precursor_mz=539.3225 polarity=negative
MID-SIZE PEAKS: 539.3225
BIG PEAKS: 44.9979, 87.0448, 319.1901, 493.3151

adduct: [M+HCOO]-
formula: C28H46O7
fragments: 493.3151 C28H45O7-; 319.1901 C19H27O4-; 87.0448 C4H7O2-
neutral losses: CH2O2 (formic acid from the adduct) to 493.3151
rdbe: 6
name: Panuosterone
smiles: CC(C)C(C)(O)CC(O)C(C)(O)C1CCC2(O)C3=CC(=O)C4CC(O)C(O)CC4(C)C3CCC12C
instrument: Orbitrap ID-X
collision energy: NCE 20
